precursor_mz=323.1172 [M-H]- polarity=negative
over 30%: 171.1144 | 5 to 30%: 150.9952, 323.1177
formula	C16H21ClN2O3
rdbe	7
smiles	O=C(O)CCCN1CCN(C(=O)Cc2ccc(Cl)cc2)CC1
instrument	Bruker timsTOF Pro 2
collision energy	20/40/60 eV combined
ccs	179.3
